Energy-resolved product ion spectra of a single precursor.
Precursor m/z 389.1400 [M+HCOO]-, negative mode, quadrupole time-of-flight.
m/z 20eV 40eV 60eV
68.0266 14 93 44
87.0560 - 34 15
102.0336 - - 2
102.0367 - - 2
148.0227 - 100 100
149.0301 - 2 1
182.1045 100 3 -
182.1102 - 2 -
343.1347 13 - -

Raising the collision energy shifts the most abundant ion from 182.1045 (C7H12N5O-) to 148.0227 (C8H6NS-).
Question: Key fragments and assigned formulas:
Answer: 343.1347 C16H19N6OS-, 182.1045 C7H12N5O-, 148.0227 C8H6NS-, 87.0560 C3H7N2O-, 68.0266 C2H2N3-
Question: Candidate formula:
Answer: C16H20N6OS
Question: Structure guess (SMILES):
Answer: CN(CCn1cnnc1)CC(=O)NCCc1nc2ccccc2s1
